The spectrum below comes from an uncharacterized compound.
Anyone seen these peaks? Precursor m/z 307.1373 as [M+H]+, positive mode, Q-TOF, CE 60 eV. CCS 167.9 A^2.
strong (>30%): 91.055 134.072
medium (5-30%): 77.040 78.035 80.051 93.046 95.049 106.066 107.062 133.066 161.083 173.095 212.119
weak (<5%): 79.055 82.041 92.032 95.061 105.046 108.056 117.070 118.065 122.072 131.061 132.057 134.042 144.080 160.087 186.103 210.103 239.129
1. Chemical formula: C15H16F2N4O
2. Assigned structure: N(C(=O)C(F)F)C1CCc2nnc(Cc3ccccc3)n2C1
